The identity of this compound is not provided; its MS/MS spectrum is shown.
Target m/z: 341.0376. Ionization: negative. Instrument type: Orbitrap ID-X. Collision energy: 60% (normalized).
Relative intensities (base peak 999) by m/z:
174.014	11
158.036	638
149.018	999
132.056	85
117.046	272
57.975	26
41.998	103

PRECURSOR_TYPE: [M-H]-. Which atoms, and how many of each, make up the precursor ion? C12H13N4O4S2-. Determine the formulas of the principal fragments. 149.018 C7H5N2S-; 41.998 CNO-. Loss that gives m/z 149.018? C5H8N2O4S. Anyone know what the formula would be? C12H14N4O4S2. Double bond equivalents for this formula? 8. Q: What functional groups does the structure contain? methoxy; aniline nitrogen; carbamate; thiol; benzene ring. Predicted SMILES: COC(=O)N=C(S)Nc1ccccc1NC(S)=NC(=O)OC.
